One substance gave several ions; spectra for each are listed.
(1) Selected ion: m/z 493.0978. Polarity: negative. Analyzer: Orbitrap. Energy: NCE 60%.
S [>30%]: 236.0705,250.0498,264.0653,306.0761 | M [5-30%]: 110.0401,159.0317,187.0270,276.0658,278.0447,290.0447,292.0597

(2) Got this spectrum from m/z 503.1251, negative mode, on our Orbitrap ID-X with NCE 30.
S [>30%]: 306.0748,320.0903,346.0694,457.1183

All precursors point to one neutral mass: 458.1284 from 493.0978 as [M+Cl]-; 458.1269 from 503.1251 as [M+HCOO]-.
1. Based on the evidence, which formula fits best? C26H19FN2O5
2. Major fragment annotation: from the [M+Cl]- precursor, 306.0761 C18H12NO4-, 290.0447 C17H8NO4-, 278.0447 C16H8NO4-, 276.0658 C17H10NO3-
3. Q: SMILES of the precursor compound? O=C(Cn1cc(C(=O)c2ccccc2)c(=O)c2cc3c(cc21)OCCO3)Nc1ccc(F)cc1
